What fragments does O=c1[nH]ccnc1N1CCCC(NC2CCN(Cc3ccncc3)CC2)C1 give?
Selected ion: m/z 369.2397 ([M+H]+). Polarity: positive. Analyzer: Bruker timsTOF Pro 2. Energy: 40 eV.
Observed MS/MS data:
mz,intensity
92.050,7
121.074,2
124.051,17
137.072,3
147.093,3
150.067,21
175.124,85
178.098,100
Collision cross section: 183.7
